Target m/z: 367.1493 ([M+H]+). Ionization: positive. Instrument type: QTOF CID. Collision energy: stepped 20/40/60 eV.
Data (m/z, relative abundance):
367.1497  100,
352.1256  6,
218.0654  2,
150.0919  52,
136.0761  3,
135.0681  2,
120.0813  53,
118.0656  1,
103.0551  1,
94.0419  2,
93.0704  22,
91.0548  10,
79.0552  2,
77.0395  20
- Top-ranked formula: C16H17F3N6O
- Molecular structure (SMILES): COc1c(C)cnc(CN(C)c2cc(C(F)(F)F)nc3ncnn23)c1C
